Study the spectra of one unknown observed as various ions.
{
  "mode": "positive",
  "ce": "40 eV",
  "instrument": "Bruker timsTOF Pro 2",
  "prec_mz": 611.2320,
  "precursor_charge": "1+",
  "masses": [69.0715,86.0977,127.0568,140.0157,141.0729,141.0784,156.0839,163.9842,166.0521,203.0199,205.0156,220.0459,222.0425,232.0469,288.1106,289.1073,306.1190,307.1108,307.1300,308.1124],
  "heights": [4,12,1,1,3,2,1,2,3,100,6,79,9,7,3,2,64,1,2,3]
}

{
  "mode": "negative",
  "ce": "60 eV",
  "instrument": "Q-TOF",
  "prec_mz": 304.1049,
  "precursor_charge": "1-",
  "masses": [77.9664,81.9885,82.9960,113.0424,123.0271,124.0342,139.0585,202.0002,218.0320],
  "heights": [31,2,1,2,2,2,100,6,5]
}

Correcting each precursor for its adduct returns 305.1124 from 611.2320 as [2M+H]+, 305.1122 from 304.1049 as [M-H]-.
FORMULA	C13H23NO3S2
FRAGMENTS	from the [M-H]- precursor, 218.0320 C8H12NO2S2-; 202.0002 C7H8NO2S2-; 139.0585 C8H11S-; 77.9664 NO2S-
SMILES	CC(C)C(CO)NS(=O)(=O)c1ccc(C(C)(C)C)s1
